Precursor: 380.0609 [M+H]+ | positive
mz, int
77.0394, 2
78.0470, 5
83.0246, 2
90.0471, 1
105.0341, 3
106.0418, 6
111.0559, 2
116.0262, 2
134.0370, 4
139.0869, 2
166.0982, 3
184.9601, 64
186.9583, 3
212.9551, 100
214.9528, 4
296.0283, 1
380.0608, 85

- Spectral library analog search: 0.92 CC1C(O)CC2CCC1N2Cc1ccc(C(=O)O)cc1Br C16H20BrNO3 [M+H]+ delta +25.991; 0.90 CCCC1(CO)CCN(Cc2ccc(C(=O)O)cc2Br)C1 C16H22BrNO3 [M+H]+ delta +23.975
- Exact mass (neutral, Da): 379.0532
- Which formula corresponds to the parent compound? C16H18BrN3O3
- Ion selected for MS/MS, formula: C16H19BrN3O3+
- Proposed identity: 3-bromo-4-{[3-(3-methyl-1,2,4-oxadiazol-5-yl)piperidin-1-yl]methyl}benzoic acid
- Connectivity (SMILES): Cc1noc(C2CCCN(Cc3ccc(C(=O)O)cc3Br)C2)n1
- Which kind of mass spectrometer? Bruker timsTOF Pro 2
- Which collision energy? 20/40/60 eV combined
- CCS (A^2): 183.7
